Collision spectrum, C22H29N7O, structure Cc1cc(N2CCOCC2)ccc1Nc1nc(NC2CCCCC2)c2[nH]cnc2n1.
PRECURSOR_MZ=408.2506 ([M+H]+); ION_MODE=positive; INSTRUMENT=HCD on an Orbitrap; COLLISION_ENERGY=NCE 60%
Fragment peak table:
m/z 55.0542 : 126, 109.0507 : 102, 119.0728 : 225, 176.1070 : 574, 177.1148 : 1000, 192.1253 : 83, 202.1098 : 81, 239.1038 : 127, 309.1454 : 136, 311.1486 : 175, 326.1718 : 905, 408.2499 : 118.
